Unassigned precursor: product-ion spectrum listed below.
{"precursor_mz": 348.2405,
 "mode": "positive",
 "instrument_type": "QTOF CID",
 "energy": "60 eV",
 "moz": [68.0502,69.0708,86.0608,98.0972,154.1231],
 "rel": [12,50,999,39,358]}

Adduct [M+H]+ -> M = 348.2405 - 1.0073 = 347.2332 Da
Exam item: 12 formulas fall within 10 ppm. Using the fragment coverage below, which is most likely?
C15H30FN5O3 -0.1 ppm, 100%
C16H34N3O3P -1.6 ppm, 100%
C18H29N5O2 +3.2 ppm, 100%
C17H33NO6 +7.0 ppm, 100%
Equal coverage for C18H29N5O2 and C17H33NO6 in the MS/MS; the formula we report is C18H29N5O2 (+3.2 ppm, RDBE 7).
Top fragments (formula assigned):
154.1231 C9H16NO+, loss of C9H14N4O
98.0972 C6H12N+, loss of C12H18N4O2
86.0608 C4H8NO+, loss of C14H22N4O
69.0708 C5H9+, loss of C13H21N5O2
Conclusion: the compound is O=C(C1COCCN1C1CCCC1)N1CCC(Cn2cncn2)CC1, formula C18H29N5O2.
